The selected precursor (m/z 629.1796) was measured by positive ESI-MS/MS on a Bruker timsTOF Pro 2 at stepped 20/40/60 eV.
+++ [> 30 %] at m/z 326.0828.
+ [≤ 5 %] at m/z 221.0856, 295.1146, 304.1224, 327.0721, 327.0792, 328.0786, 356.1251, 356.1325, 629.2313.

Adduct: [2M+Na]+
Formula: C13H18FNO4S
Fragments: 326.0828 C13H18FNNaO4S+
